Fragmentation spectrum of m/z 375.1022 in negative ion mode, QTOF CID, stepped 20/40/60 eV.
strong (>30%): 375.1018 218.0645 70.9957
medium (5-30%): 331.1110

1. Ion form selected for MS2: [M-H]-
2. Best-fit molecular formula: C18H20N2O5S
3. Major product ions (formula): 331.1110 C17H19N2O3S-; 218.0645 C12H12NOS-
4. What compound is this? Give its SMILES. CCOc1ccc(-c2nc(C)c(C(=O)N3CCOC(C(=O)O)C3)s2)cc1
